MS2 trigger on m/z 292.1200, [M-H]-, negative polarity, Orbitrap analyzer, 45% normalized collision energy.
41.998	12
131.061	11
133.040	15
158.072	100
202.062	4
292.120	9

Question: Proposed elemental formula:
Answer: C16H15N5O
Question: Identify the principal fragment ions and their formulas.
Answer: 158.072 C9H8N3-, 133.040 C7H5N2O-, 41.998 CNO-
Question: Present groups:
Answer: amide; pyridine; pyrazole
Question: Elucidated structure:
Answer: Cc1cc(NC(=O)c2cncc(-c3cnn(C)c3)c2)ccn1
